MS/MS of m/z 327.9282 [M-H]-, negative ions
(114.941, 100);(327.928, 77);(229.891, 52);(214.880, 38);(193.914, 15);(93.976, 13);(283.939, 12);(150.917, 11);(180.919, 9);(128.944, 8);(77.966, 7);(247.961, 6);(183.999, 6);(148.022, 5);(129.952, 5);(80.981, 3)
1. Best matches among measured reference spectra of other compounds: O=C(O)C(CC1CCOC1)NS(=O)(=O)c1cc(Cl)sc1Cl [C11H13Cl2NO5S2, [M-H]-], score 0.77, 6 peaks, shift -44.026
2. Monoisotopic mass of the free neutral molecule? 328.9350
3. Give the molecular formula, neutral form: C9H9Cl2NO4S2
4. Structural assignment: O=C(O)C1CC(NS(=O)(=O)c2cc(Cl)sc2Cl)C1
5. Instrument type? Bruker timsTOF Pro 2
6. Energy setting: 20/40/60 eV combined
7. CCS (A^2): 161.7
